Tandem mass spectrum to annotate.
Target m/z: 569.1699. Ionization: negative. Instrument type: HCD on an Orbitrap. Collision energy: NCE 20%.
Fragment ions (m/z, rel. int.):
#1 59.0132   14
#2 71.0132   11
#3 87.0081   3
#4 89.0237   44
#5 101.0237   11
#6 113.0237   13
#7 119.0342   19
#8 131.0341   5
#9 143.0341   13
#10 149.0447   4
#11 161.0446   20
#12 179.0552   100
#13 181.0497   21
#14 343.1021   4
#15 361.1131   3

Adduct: [M+HCOO]-
Diagnostic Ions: 113.0237 = hexuronic-acid or hexose ring fragment, 59.0132 = acetate or sugar cross-ring ion
Formula: C21H32O15
Class: Organic oxygen compounds / Organooxygen compounds
Name: Rehmannioside A
Smiles: OCC1OC(OCC2OC(OC3OC=CC4C(O)C5OC5(CO)C34)C(O)C(O)C2O)C(O)C(O)C1O
